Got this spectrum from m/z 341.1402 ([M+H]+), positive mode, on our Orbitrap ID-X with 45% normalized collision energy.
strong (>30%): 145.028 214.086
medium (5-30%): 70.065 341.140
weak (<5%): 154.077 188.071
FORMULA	C18H17FN4O2
GROUPS	amide, aniline nitrogen, benzene ring, piperazine, furan, pyrimidine, aryl fluoride
SMILES	Cc1ncnc(N2CCN(C(=O)c3cc4ccccc4o3)CC2)c1F
